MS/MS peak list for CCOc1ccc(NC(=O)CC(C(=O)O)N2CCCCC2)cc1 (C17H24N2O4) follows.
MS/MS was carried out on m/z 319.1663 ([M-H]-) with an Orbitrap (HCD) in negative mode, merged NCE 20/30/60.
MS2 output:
peaks = [(107.0370, 4, "C6H5NO-"), (134.0240, 47, "C7H4NO2-"), (161.0473, 100, "C9H7NO2-"), (190.0863, 33, "C11H12NO2-"), (234.0761, 76, "C12H12NO4-"), (246.1363, 5, "C14H18N2O2-"), (275.1755, 3, "C16H23N2O2-"), (301.1547, 2, "C17H21N2O3-"), (319.1653, 41, "C17H23N2O4-")]
